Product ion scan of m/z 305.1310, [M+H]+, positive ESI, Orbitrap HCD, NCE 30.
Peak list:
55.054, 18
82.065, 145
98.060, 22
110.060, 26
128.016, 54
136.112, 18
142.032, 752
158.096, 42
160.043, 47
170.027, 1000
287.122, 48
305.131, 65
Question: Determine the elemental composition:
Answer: C16H20N2O2S
Question: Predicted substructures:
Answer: amide, thioether, benzene ring
Question: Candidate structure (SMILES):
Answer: Cc1cccc(CC)c1NC(=O)CSc1nc(C)c(C)o1
